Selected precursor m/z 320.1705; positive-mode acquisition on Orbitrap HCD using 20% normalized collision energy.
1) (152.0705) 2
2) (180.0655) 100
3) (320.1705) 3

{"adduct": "[M+H]+", "formula": "C15H21N5O3", "smiles": "COc1cn(CC(=O)Nc2n[nH]c(CC(C)C)n2)c(C)cc1=O"}
